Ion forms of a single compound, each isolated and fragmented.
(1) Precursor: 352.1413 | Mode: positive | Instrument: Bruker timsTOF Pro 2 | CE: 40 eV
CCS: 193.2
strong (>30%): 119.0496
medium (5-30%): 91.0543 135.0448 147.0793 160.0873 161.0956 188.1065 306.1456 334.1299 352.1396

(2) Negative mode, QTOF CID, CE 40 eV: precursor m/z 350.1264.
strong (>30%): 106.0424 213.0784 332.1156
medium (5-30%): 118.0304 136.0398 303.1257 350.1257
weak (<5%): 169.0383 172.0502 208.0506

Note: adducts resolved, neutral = 351.1340 from 352.1413 as [M+H]+, 351.1337 from 350.1264 as [M-H]-.
Question: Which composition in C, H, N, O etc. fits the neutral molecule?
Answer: C18H17N5O3
Question: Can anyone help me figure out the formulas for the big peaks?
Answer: from the [M+H]+ precursor, 334.1299 C18H16N5O2+, 306.1456 C18H18N4O+, 160.0873 C9H10N3+, 119.0496 C8H7O+, 91.0543 C7H7+
Question: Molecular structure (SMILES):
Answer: Cc1cc(C)n(-c2ccc(NC(=O)c3ccc(C)c([N+](=O)[O-])c3)cn2)n1
